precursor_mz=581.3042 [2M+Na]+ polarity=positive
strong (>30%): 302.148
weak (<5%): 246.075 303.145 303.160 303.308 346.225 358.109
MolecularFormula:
C14H21N3O3
Formula, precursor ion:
C28H42N6NaO6+
What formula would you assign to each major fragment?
302.148 C14H21N3NaO3+
MS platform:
Bruker timsTOF Pro 2
Collision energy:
stepped 20/40/60 eV
Collision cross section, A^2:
236.9
